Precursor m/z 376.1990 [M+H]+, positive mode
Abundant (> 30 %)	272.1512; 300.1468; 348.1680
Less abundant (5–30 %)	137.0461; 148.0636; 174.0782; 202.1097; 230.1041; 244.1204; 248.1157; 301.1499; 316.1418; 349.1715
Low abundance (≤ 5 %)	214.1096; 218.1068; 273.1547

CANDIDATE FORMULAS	C18H25N5O4 (+2.8 ppm), C15H29N5O4S (-6.1 ppm), C15H26F5N3O2 (-7.4 ppm), C17H28F2N3O2P (+8.0 ppm); 56 CHNOPSFCl formulas within 10 ppm
FORMULA	C18H25N5O4
FRAGMENTS	348.1680 C16H22N5O4+; 300.1468 C15H18N5O2+; 272.1512 C14H18N5O+; 248.1157 C11H14N5O2+; 202.1097 C10H12N5+
NEUTRAL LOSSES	C2H4 (ethylene) to 348.1680
SMILES	CCOC(=O)C1CCCN(c2ncnc3c2ncn3CC2(CO)COC2)C1
NAME	ethyl (3R)-1-(9-{[3-(hydroxymethyl)oxetan-3-yl]methyl}-9H-purin-6-yl)piperidine-3-carboxylate
INSTRUMENT	Bruker timsTOF Pro 2
COLLISION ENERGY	60 eV
CCS	188.6
